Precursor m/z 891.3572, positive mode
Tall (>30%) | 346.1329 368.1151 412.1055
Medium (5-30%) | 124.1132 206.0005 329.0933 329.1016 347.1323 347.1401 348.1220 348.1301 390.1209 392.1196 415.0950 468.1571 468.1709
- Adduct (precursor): [2M+H]+
- Deduce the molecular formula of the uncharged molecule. C23H28ClN3O4
- Any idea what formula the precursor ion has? C46H57Cl2N6O8+
- Substructures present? amide; carbamate; benzene ring; pyrrolidine; aryl chloride
- SMILES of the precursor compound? CC(C)(C)OC(=O)NC1CCCC2CN(C(=O)c3ncoc3-c3ccccc3Cl)CC21
- MS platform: Bruker timsTOF Pro 2
- Energy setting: 60 eV
- Collision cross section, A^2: 287.7
